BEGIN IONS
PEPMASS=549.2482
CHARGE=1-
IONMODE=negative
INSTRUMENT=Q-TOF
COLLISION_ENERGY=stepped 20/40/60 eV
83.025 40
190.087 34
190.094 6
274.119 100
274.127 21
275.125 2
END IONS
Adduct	[2M-H]-
Formula	C14H17N3O3
Smiles	n1c(C(C)(C)NC(=O)c2ccc(C)c(O)c2)noc1C
